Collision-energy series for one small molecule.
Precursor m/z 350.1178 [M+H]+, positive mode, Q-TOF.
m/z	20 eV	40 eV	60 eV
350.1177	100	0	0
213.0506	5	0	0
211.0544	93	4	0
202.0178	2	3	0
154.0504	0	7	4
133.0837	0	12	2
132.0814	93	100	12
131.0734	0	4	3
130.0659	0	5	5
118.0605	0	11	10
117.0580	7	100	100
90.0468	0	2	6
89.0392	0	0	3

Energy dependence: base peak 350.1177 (C16H20N3O4S+) at low CE -> 117.0580 (C8H7N+) at high CE.
{"fragments": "211.0544 C9H11N2O2S+, 132.0814 C9H10N+, 117.0580 C8H7N+", "formula": "C16H19N3O4S", "smiles": "COC(=O)c1cc(S(=O)(=O)NCC2(c3ccccn3)CC2)cn1C"}
